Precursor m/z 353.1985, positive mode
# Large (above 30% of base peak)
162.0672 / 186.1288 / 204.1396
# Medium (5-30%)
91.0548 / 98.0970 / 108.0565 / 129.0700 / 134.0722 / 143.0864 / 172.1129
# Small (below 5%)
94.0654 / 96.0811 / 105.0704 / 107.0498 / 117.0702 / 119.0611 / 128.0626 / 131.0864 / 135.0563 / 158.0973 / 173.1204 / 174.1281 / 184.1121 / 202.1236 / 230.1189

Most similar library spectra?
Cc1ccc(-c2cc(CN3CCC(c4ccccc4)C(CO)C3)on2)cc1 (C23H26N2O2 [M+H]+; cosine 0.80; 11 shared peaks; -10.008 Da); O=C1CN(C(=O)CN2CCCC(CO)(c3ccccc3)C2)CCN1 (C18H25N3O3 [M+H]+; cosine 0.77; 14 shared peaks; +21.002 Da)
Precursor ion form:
[M+H]+
Exact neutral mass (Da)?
352.1899
Suggest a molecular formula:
C20H24N4O2
Which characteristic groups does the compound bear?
alcohol; tertiary amine; benzene ring; piperidine; pyrazole
What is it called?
(1-{[3-(1-methyl-1H-pyrazol-4-yl)-1,2-oxazol-5-yl]methyl}-3-phenylpiperidin-3-yl)methanol
Annotated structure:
Cn1cc(-c2cc(CN3CCCC(CO)(c4ccccc4)C3)on2)cn1
MS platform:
Bruker timsTOF Pro 2
CE:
40 eV
